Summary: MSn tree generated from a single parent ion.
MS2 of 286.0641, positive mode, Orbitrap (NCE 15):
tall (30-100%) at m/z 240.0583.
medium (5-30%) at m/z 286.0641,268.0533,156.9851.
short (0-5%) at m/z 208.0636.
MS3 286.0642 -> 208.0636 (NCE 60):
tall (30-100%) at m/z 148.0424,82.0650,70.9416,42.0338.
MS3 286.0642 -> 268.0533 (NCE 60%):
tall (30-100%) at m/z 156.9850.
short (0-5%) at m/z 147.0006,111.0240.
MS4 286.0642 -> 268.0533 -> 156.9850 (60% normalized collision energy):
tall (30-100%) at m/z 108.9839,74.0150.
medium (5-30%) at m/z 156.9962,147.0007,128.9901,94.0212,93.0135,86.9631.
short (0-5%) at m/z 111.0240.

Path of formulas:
C13H14ClFNO3+ -(H2O)-> C13H12ClFNO2+ -(C6H9NO)-> C7H3ClFO+
Question: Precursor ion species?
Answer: [M+H]+
Question: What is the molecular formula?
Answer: C13H13ClFNO3
Question: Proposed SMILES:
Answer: O=C(NC1(C(=O)O)CCCC1)c1cc(Cl)ccc1F
